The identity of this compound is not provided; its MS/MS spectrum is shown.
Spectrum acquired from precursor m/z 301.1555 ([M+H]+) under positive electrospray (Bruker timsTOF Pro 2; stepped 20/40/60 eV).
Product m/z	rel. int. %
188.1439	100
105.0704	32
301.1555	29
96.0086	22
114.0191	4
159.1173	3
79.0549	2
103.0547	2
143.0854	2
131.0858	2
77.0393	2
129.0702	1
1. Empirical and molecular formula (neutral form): C17H20N2O3
2. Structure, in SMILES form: Cc1ccc(C2CCCCN2Cc2nc(C(=O)O)co2)cc1
